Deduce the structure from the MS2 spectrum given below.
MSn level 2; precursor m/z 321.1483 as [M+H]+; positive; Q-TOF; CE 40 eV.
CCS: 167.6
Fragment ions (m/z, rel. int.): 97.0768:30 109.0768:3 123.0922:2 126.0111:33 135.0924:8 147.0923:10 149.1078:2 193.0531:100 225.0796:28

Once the [M+H]+ adduct is accounted for, M = 321.1483 - 1.0073 = 320.1410 Da.
Filtering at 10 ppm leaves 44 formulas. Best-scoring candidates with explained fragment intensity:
C11H18F2N6O3 +0.6 ppm, 100%
C16H21ClN4O +2.0 ppm, 100%
C15H21N4O2P +2.5 ppm, 100%
C17H16N6O +7.7 ppm, 100%
Coverage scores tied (C16H21ClN4O, C17H16N6O); formula set to C16H21ClN4O (+2.0 ppm, RDBE 8).
Main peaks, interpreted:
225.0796 C11H14ClN2O+, loss of C5H8N2
193.0531 C10H10ClN2+, loss of C6H12N2O
147.0923 C9H11N2+, loss of C7H11ClN2O
135.0924 C8H11N2+, loss of C8H11ClN2O
126.0111 C6H5ClN+, loss of C10H17N3O
109.0768 C6H9N2+, loss of C10H13ClN2O
97.0768 C5H9N2+, loss of C11H13ClN2O
Proposed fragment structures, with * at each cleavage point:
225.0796 *C1CC(OC)CN1Cc1ccncc1Cl
193.0531 *C1CC(*)N(Cc2ccncc2Cl)C1
126.0111 *Cc1ccncc1Cl
109.0768 *C(*)c1nc(C)c(C)[nH]1
Here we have 3-chloro-4-{[(2S,4R)-2-(4,5-dimethyl-1H-imidazol-2-yl)-4-methoxypyrrolidin-1-yl]methyl}pyridine, C16H21ClN4O, whose SMILES is c1(Cl)cnccc1CN1CC(OC)CC1c1nc(C)c(C)[nH]1.
